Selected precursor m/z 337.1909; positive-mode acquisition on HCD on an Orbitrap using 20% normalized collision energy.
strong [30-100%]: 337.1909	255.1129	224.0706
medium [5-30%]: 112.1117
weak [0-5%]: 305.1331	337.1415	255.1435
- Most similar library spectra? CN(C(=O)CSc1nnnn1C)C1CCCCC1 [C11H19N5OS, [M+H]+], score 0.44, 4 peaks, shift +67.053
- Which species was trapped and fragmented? [M+H]+
- Formula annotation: C21H24N2O2
- Degrees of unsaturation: 11
- Resolved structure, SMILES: c1c(NC(=O)c2ccccc2)cccc1C(=O)N(C)C1CCCCC1
